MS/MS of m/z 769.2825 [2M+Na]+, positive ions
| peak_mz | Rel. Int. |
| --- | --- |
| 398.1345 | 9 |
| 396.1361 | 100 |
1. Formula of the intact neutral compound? C19H23N3O3S
2. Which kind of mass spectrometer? Bruker timsTOF Pro 2
3. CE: 40 eV
4. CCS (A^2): 260.5
